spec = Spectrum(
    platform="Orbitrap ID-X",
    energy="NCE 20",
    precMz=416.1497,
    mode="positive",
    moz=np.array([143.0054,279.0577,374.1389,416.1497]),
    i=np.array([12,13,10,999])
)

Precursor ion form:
[M+H]+
Formula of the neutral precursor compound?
C18H21N7O3S
Functional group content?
amide; sulfonamide; benzene ring; piperazine
Molecule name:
N-{4-[(4-{3-METHYL-[1,2,4]TRIAZOLO[4,3-B]PYRIDAZIN-7-YL}PIPERAZIN-1-YL)SULFONYL]PHENYL}ACETAMIDE
Give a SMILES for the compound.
CC(=O)Nc1ccc(S(=O)(=O)N2CCN(c3cnn4c(C)nnc4c3)CC2)cc1
